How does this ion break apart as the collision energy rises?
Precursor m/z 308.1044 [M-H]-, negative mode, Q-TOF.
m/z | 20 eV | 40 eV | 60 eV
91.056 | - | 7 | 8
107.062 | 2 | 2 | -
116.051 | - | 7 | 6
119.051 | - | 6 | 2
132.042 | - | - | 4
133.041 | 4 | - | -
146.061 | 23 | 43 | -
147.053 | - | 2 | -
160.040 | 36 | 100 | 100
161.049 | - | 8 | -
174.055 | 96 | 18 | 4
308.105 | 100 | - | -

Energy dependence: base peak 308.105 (C17H14N3O3-) at low CE -> 160.040 (C9H6NO2-) at high CE.
1. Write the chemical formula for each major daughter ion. 174.055 C10H8NO2-; 160.040 C9H6NO2-; 146.061 C9H8NO-
2. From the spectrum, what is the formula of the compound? C17H15N3O3
3. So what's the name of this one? 2-(5-methyl-1,3-dioxo-2,3-dihydro-1H-isoindol-2-yl)-N-(4-methylpyridin-3-yl)acetamide
4. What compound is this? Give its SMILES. Cc1ccc2c(c1)C(=O)N(CC(=O)Nc1cnccc1C)C2=O
